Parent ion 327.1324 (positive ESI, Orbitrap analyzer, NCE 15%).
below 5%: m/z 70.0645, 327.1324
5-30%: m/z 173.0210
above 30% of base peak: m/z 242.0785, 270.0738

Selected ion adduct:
[M+H]+
What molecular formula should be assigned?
C16H17F3N2O2
Give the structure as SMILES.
O=C(NC1CC1)C1CCCN1C(=O)c1cccc(C(F)(F)F)c1
